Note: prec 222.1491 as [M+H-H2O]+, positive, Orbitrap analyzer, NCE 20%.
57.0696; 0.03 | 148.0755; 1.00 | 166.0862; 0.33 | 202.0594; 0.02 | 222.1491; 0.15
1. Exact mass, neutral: 239.1521
2. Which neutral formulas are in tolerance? C13H21NO3 (+1.0 ppm), C6H21N7OS (-1.8 ppm), C11H23F2NS (+1.9 ppm), C10H22FNO4 (-3.8 ppm), C8H22ClN5O (+4.6 ppm)
3. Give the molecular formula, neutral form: C13H21NO3
4. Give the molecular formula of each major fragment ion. 166.0862 C9H12NO2+; 148.0755 C9H10NO+; 57.0696 C4H9+
5. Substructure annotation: phenol, alcohol, secondary amine, benzene ring
6. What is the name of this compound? Salbutamol
7. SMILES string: CC(C)(C)NCC(O)c1ccc(O)c(CO)c1
